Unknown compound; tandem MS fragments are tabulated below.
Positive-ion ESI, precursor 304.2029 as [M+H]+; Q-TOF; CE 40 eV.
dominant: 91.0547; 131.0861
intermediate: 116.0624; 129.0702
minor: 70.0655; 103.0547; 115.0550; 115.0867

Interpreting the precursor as [M+H]+ gives M = 304.2029 - 1.0073, i.e. 303.1956 Da.
Q: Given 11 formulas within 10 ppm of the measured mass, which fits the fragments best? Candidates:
C10H25N9S +0.9 ppm, 26%
C17H25N3O2 +3.1 ppm, 100%
C10H22FN9O +8.2 ppm, 31%
C12H23F2N7 -8.8 ppm, 37%
Formula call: C17H25N3O2 | +3.1 ppm | RDBE 7
Assigned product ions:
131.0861 C10H11+, loss of C7H15N3O2
129.0702 C10H9+, loss of C7H17N3O2
116.0624 C9H8+, loss of C8H18N3O2
115.0550 C9H7+, loss of C8H19N3O2
91.0547 C7H7+, loss of C10H19N3O2; benzyl/tropylium
Cleavage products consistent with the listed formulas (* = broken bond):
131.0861 *C(c1ccccc1)C1CC1
129.0702 *C(c1ccccc1)C1CC1
91.0547 *C(*)c1ccccc1
These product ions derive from C1(C(NC(=O)CNC(C)(C)CC(N)=O)c2ccccc2)CC1, molecular formula C17H25N3O2.
